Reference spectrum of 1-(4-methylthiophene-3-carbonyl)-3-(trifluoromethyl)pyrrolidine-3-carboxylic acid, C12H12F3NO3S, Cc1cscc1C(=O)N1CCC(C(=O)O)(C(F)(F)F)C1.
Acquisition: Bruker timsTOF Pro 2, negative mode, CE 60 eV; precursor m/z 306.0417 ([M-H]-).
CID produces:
major, > 30 %: 68.9955, 97.0128, 122.0051, 159.0152, 174.0017. moderate, 5–30 %: 173.0293. minor, ≤ 5 %: 175.0720.
CCS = 242.9
